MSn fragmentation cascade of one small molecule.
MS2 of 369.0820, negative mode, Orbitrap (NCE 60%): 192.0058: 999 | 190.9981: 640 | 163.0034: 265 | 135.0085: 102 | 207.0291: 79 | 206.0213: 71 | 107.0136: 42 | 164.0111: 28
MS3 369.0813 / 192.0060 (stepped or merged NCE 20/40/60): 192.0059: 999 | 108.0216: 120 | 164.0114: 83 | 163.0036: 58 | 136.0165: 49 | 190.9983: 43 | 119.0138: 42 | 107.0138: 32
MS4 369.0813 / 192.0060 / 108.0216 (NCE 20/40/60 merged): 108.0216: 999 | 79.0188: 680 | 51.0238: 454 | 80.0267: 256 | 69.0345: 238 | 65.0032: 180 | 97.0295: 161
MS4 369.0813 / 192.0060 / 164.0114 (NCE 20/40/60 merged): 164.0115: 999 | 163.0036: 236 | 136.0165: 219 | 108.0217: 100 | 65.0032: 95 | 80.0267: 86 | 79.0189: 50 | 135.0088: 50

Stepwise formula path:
C16H17O10-, minus C7H13O5 gives C9H4O5-, minus C3O3 gives C6H4O2-
C16H17O10-, minus C7H13O5 gives C9H4O5-, minus CO gives C8H4O4-
Note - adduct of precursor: [M-H]-. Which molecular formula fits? C16H18O10. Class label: Phenylpropanoids and polyketides > Coumarins and derivatives > Coumarin glycosides. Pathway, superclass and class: Shikimates and Phenylpropanoids > Coumarins. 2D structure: COc1cc2ccc(=O)oc2c(OC2OC(CO)C(O)C(O)C2O)c1O. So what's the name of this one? Fraxin. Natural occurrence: Fraxinus ornus, Fraxinus longicuspis, Fraxinus excelsior, Parthenocissus tricuspidata and others.
